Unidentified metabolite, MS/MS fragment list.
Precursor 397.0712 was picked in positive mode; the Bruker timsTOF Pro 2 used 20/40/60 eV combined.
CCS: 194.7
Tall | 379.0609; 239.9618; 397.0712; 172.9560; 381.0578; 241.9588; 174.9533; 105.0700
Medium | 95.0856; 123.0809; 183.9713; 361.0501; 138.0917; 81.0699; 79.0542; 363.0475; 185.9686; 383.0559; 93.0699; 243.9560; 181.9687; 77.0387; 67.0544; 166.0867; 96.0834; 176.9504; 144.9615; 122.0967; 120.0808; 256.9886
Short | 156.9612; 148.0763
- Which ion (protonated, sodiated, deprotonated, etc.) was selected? [M+H]+
- Neutral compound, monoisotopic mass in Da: 396.0644
- What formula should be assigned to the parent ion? C18H19Cl2N2O4+
- Peak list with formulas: 379.0609 C18H17Cl2N2O3+, 239.9618 C10H4Cl2NO2+, 123.0809 C8H11O+, 105.0700 C8H9+, 95.0856 C7H11+
- Note: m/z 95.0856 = C7H11+
- Which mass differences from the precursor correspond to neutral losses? H2O (water) to 379.0609
- Determine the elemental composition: C18H18Cl2N2O4
- What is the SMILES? c1ccc(Cl)c(-c2cc(C(=O)N3CCC(CCC(=O)O)CC3)no2)c1Cl
